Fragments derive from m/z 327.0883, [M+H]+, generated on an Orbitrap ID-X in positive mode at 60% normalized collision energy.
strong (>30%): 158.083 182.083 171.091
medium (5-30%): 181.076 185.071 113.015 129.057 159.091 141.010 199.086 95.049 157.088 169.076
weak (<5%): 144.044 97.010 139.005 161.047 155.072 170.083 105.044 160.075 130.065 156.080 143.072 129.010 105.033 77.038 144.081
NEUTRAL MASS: 326.0822
PRECURSOR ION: C18H16ClN2O2+
FRAGMENTS: 185.071 C11H9N2O+; 182.083 C12H10N2+; 181.076 C12H9N2+; 171.091 C11H11N2+; 158.083 C10H10N2+
FORMULA: C18H15ClN2O2
RDBE: 12
GROUPS: amide, benzene ring, pyridine, aryl chloride
SMILES: Cc1ccc2cccc(NC(=O)COc3ccccc3Cl)c2n1
